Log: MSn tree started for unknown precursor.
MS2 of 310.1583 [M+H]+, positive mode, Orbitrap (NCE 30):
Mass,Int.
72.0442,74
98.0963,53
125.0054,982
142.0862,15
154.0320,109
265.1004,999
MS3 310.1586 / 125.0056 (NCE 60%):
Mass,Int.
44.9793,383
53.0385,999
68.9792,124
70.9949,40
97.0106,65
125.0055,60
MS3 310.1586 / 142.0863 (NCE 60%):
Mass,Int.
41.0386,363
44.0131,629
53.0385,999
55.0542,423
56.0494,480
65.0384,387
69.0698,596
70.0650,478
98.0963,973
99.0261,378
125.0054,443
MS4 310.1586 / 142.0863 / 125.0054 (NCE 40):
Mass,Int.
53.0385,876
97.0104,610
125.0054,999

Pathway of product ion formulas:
C15H24N3O2S+, minus C9H19N3O gives C6H5OS+
formula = C15H23N3O2S
smiles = Cc1csc(C(=O)NCC2CCN(C(=O)N(C)C)CC2)c1
